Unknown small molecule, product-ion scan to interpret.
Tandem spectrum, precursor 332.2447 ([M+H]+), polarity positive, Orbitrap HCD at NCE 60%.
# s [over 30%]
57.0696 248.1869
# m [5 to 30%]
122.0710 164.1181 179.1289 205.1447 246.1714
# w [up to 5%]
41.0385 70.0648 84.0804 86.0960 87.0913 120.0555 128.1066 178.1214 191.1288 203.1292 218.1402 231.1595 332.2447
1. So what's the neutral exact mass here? 331.2372
2. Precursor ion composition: C18H30N5O+
3. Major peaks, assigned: 248.1869 C13H22N5+, 205.1447 C11H17N4+, 57.0696 C4H9+
4. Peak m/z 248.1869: C13H22N5+
5. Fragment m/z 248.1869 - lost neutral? C5H8O
6. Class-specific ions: 84.0804 = tetrahydropyridinium (piperidine type), 57.0696 = butyl cation
7. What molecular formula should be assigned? C18H29N5O
8. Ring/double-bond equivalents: 7
9. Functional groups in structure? amide, aniline nitrogen, piperidine, piperazine
10. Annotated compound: 2,2-DIMETHYL-1-{4-[6-(PIPERIDIN-1-YL)PYRIDAZIN-3-YL]PIPERAZIN-1-YL}PROPAN-1-ONE
11. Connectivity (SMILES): CC(C)(C)C(=O)N1CCN(c2ccc(N3CCCCC3)nn2)CC1
